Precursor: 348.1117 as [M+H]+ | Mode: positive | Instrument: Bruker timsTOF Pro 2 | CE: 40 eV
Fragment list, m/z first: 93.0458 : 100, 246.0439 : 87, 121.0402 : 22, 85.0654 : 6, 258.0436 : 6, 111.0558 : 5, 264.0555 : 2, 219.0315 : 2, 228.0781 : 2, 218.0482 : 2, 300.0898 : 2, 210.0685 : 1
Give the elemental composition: C17H18ClN3O3. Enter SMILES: Cc1cnc(C(=O)Nc2cc(Cl)ccc2OCC2CCOC2)cn1.
